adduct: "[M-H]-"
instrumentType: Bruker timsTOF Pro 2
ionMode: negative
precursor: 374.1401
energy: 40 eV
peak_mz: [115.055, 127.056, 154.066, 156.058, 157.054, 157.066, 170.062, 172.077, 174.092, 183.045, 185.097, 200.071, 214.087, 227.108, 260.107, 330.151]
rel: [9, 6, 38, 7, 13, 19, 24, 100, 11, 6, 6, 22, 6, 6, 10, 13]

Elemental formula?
C23H21NO4
Assigned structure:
O=C(CC1(C(=O)O)Cc2ccccc2C1)NC(c1ccccc1)c1ccco1
